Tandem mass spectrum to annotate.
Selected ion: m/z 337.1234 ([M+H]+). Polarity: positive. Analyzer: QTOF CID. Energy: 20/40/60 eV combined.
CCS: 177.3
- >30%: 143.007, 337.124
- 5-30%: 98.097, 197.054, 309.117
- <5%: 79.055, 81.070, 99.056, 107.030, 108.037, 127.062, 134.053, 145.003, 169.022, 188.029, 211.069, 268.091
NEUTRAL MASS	336.1153
PRECURSOR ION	C16H19ClFN4O+
FRAGMENTS	197.054 C11H11ClF+; 143.007 C7H5ClF+; 98.097 C6H12N+
FORMULA	C16H18ClFN4O
RDBE	9
GROUPS	amide, benzene ring, aryl fluoride, aryl chloride
SMILES	O=C(Cn1ccnn1)NCC1(c2ccc(F)cc2Cl)CCCC1
